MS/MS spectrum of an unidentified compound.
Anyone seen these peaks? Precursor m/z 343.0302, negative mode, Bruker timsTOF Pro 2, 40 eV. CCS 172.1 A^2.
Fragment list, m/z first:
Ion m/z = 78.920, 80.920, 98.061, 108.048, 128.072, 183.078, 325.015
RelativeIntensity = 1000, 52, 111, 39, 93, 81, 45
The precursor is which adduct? [M-H]-. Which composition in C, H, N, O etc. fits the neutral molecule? C13H17BrN2O4. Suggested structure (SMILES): Cc1cc(Br)oc1C(=O)NCC1(C(N)=O)CCOCC1.
